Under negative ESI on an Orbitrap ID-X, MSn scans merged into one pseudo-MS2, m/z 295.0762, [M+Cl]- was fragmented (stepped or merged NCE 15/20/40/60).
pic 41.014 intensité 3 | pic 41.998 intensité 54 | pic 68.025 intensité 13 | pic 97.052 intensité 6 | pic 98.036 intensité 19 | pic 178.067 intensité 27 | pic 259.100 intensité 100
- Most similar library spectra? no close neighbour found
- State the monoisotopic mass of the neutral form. 260.1073
- Candidate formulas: C9H18F2O6 (-1.3 ppm), C13H13FN4O (-2.1 ppm), C8H13F5N4 (+2.9 ppm), C10H19F3O2S (+3.9 ppm), C15H17ClN2 (-4.7 ppm); 10 CHNOPSFCl formulas within 5 ppm
- Top-ranked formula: C13H13FN4O
- Note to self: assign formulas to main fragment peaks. 259.100 C13H12FN4O-; 178.067 C10H9FNO-; 97.052 C3H5N4-; 68.025 C2H2N3-; 41.998 CNO-
- Substructure-indicative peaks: 41.998 = cyanate
- Present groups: amide; benzene ring; aryl fluoride
- Canonical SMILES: C1C(C(=O)NCc2ncn[nH]2)C1c1ccc(F)cc1
